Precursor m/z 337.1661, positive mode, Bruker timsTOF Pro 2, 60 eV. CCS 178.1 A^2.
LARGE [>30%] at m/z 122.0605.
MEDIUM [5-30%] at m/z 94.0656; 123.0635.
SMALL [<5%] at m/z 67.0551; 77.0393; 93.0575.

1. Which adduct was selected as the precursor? [M+H]+
2. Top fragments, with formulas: 122.0605 C7H8NO+, 94.0656 C6H8N+, 77.0393 C6H5+
3. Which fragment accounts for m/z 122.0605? C7H8NO+
4. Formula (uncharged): C19H20N4O2
5. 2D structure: Cc1nnc(C2Cc3ccccc3CN2C(=O)c2ccc(C)n2C)o1
